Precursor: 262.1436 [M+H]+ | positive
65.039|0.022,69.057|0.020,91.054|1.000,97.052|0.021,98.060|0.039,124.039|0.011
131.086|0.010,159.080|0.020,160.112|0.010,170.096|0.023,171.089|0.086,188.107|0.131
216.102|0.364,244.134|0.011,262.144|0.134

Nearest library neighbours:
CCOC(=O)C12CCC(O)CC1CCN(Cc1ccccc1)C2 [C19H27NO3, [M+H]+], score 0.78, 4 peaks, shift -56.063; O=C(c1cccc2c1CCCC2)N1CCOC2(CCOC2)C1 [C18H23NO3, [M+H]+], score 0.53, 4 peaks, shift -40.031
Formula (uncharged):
C15H19NO3
Top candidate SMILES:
CCOC(=O)C1CCN(Cc2ccccc2)CC1=O
MS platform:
Orbitrap ID-X
CE:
NCE 20/30/60 merged
